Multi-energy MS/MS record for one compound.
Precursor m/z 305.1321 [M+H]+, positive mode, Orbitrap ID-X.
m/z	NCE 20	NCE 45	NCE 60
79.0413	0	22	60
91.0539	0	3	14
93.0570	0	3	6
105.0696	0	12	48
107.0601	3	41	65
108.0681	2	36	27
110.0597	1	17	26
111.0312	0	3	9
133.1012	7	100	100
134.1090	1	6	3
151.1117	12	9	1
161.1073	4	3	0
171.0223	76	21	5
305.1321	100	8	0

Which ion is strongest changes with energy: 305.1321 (C16H21N2O2S+) at the low end, 133.1012 (C10H13+) at the high end.
Peak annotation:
171.0223 C6H7N2O2S+; 133.1012 C10H13+; 108.0681 C6H8N2+; 107.0601 C6H7N2+; 79.0413 C5H5N+
Neutral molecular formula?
C16H20N2O2S
Predicted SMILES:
Cc1cc(C)c(C)c(S(=O)(=O)NCc2ccccn2)c1C
